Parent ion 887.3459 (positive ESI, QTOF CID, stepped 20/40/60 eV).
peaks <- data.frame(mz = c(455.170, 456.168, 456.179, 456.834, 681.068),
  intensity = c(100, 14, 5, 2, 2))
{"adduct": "[2M+Na]+", "formula": "C24H24N4O4", "precursor_ion": "C48H48N8NaO8+"}
